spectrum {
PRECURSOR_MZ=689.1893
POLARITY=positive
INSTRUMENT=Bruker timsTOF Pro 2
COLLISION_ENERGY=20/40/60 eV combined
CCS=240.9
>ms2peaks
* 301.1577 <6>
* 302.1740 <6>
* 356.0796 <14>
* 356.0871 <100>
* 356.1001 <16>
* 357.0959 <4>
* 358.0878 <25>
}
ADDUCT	[2M+Na]+
FORMULA	C15H16ClN5O2
